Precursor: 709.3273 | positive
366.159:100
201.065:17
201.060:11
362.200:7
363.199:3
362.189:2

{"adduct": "[2M+Na]+", "neutral_mass": "343.1696", "formula": "C19H22FN3O2", "fragments": "366.159 C19H22FN3NaO2+", "instrument": "Bruker timsTOF Pro 2", "collision_energy": "20/40/60 eV combined", "ccs": "280.0"}
